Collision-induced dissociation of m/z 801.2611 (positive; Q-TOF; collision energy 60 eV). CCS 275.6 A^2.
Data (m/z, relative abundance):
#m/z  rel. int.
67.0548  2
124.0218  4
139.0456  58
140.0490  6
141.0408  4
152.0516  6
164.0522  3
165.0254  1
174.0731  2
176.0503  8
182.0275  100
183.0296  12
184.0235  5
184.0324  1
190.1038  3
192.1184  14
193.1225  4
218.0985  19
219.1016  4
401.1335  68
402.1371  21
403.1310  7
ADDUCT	[2M+H]+
NEUTRAL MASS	400.1257
FORMULA	C21H21FN2O3S
FRAGMENTS	192.1184 C12H15FN+, 182.0275 C8H8NO2S+, 176.0503 C10H7FNO+
SMILES	CS(=O)c1ccc(NC(=O)C(=O)N2CC3(CCCC3)c3c(F)cccc32)cc1
